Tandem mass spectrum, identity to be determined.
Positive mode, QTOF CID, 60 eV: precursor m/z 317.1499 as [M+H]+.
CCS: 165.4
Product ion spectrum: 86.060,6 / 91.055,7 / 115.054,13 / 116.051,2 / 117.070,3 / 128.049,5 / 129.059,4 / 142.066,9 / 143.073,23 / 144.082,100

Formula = C17H20N2O4
Name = 4-[3-(7-methyl-1H-indol-3-yl)propanoyl]morpholine-2-carboxylic acid
Smiles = O=C(CCc1c[nH]c2c(C)cccc12)N1CCOC(C(=O)O)C1
